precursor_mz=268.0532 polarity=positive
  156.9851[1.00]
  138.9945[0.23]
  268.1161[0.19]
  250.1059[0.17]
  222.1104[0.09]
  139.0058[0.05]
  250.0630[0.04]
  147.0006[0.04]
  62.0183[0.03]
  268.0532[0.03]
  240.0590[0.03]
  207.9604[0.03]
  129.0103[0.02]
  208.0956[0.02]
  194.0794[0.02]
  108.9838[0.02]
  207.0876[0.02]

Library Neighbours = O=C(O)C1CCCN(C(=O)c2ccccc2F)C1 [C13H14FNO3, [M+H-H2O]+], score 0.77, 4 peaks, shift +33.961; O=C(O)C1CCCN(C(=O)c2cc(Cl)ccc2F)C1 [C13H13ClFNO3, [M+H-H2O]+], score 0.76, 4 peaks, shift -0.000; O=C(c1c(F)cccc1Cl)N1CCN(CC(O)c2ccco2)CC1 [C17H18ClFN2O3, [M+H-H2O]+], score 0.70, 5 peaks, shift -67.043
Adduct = [M+H-H2O]+
Formula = C13H13ClFNO3
Fragments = 240.0590 C12H12ClFNO+; 156.9851 C7H3ClFO+; 138.9945 C7H4ClO+
Smiles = O=C(O)C1CCCN(C(=O)c2c(F)cccc2Cl)C1
Instrument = Orbitrap ID-X
Collision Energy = merged NCE 20/30/60
